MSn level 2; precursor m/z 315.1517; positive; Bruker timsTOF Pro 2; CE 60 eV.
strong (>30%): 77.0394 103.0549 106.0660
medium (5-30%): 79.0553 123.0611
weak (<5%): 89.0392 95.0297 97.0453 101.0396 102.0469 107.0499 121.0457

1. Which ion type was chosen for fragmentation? [M+H]+
2. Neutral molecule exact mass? 314.1431
3. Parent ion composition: C18H20FN2O2+
4. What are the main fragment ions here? 123.0611 C8H8F+, 102.0469 C8H6+
5. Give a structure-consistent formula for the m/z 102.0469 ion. C8H6+
6. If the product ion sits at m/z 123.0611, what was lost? C10H12N2O2
7. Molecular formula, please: C18H19FN2O2
8. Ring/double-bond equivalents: 10
9. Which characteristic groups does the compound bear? amide, benzene ring, aryl fluoride
10. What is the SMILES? CC(=O)Nc1ccc(CC(=O)NCCc2cccc(F)c2)cc1
11. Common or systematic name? 2-(4-acetamidophenyl)-N-[2-(3-fluorophenyl)ethyl]acetamide
